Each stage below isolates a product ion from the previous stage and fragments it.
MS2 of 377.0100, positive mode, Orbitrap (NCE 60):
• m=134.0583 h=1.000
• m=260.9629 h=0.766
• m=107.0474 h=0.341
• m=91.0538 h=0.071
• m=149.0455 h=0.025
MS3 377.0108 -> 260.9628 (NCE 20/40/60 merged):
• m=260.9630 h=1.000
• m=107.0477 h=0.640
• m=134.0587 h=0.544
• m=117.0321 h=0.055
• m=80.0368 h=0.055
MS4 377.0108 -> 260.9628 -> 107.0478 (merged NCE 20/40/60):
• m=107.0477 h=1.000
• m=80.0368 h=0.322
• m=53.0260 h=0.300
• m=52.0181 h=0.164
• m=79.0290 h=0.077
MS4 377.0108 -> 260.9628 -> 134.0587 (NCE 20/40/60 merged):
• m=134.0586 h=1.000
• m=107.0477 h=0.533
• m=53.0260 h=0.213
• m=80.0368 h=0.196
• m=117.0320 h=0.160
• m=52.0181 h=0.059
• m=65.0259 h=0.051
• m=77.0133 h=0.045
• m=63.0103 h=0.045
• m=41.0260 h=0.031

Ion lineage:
C11H14IN4O3+ -(C5H8O3)-> C6H6IN4+ -(I)-> C6H6N4+
Question: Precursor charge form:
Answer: [M+H]+
Question: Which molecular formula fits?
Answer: C11H13IN4O3
Question: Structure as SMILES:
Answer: Nc1ncnc2c1c(I)cn2C1CC(O)C(CO)O1
